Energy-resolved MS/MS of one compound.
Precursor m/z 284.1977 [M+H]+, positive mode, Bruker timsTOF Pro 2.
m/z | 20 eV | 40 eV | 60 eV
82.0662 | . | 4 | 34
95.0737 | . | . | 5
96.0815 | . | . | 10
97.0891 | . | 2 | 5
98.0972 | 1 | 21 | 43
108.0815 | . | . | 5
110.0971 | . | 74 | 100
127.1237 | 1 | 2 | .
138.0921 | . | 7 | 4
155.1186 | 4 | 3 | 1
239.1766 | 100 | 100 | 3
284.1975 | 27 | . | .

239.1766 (C13H23N2O2+) rules the low-energy spectrum, and 110.0971 (C7H12N+) rules the high-energy one.
Fragments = 239.1766 C13H23N2O2+, 110.0971 C7H12N+, 98.0972 C6H12N+, 82.0662 C5H8N+
Formula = C14H25N3O3
Smiles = CC1(C(N)=O)CCCCN1CC(=O)NC1CCOCC1
